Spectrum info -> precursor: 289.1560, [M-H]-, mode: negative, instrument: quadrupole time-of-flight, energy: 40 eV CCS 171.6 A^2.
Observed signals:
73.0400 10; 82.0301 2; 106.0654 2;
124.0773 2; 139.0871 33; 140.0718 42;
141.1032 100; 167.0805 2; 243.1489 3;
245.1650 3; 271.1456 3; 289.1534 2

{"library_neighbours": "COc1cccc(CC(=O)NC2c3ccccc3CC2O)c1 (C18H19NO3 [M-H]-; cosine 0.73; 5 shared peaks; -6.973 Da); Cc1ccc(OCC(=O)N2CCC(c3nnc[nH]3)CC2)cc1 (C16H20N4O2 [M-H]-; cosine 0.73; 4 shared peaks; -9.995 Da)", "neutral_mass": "290.1630", "formula": "C16H22N2O3", "fragments": "243.1489 C15H19N2O-, 141.1032 C7H13N2O-, 140.0718 C7H10NO2-, 139.0871 C7H11N2O-, 73.0400 C2H5N2O-", "groups": "carboxylic acid, amide, tertiary amine, benzene ring, pyrrolidine", "smiles": "Cc1ccccc1CNC(=O)CN1CCCC1(C)C(=O)O", "name": "2-methyl-1-({[(2-methylphenyl)methyl]carbamoyl}methyl)pyrrolidine-2-carboxylic acid"}
